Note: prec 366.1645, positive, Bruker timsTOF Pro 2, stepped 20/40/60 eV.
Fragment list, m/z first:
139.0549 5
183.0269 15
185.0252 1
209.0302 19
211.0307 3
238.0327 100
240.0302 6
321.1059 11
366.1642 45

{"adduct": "[M+H]+", "formula": "C21H23N3OS", "smiles": "CN(C)C1CCCN(C(=O)c2ccccc2Sc2ccccc2C#N)C1"}
